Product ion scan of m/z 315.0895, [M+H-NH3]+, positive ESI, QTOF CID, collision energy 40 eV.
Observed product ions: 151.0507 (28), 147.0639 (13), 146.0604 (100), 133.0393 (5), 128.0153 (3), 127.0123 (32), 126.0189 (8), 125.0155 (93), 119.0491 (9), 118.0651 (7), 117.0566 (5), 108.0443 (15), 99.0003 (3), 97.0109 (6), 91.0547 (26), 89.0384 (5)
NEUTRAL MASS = 331.1088
PRECURSOR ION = C17H16ClN2O2+
DIAGNOSTIC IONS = 125.0155 = chlorobenzyl; 91.0547 = benzyl/tropylium
FORMULA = C17H18ClN3O2
RDBE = 10
SMILES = C(Nc1cccc(C)c1C(N)=O)C(=O)NCc1cccc(Cl)c1
